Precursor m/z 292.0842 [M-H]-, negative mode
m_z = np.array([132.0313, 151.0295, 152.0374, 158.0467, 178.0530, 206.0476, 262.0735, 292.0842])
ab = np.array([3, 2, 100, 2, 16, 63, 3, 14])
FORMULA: C12H12FN5O3
SMILES: C#CC1(CO)OC(n2cnc3c(N)nc(F)nc32)CC1O
NAME: Islatravir
INSTRUMENT: Orbitrap ID-X
COLLISION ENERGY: 30% (normalized)
